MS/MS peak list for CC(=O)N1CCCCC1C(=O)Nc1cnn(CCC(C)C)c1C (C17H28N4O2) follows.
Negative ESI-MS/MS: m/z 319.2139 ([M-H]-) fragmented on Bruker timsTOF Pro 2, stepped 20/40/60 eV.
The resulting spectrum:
95.0508:25 109.0424:29 122.0365:117 277.2040:999 278.2125:76 319.2172:77
